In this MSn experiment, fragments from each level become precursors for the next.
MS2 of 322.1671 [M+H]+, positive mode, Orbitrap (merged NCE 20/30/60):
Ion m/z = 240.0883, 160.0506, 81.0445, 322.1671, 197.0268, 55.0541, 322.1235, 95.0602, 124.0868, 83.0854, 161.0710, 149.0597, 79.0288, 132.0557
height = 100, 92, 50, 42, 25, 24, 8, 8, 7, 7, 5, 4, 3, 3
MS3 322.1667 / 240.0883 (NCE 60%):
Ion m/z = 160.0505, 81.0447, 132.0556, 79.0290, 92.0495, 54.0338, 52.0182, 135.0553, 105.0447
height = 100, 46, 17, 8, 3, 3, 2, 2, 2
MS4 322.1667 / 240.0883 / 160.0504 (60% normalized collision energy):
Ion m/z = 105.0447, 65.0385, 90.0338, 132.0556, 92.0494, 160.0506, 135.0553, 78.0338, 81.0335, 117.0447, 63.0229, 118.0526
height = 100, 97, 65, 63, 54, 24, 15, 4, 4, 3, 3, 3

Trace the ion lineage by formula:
C18H20N5O+, minus C6H10 gives C12H10N5O+, minus C4H4N2 gives C8H6N3O+
1. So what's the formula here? C18H19N5O
2. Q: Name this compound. N-(1-cyclohexyl-1H-1,3-benzodiazol-2-yl)pyrimidine-4-carboxamide
3. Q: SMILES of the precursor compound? O=C(Nc1nc2ccccc2n1C1CCCCC1)c1ccncn1
